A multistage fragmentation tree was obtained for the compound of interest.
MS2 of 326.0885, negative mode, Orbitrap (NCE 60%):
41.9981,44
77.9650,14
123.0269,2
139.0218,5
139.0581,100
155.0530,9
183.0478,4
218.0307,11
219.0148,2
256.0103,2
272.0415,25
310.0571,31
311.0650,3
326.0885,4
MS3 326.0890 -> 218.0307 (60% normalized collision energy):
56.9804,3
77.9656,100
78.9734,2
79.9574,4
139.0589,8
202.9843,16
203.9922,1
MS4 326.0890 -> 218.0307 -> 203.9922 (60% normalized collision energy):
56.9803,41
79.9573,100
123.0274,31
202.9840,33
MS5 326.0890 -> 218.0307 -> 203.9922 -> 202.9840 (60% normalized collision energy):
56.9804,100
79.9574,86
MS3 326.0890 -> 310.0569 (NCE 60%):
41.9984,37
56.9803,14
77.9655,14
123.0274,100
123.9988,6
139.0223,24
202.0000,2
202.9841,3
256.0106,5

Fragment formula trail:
C15H20NO3S2- -(C7H8O)-> C8H12NO2S2-
C15H20NO3S2- -(CH4)-> C14H16NO3S2-
ADDUCT: [M-H]-
FORMULA: C15H21NO3S2
SMILES: CC(C)(C)c1ccc(S(=O)(=O)NC(=O)C2CC=CCC2)s1
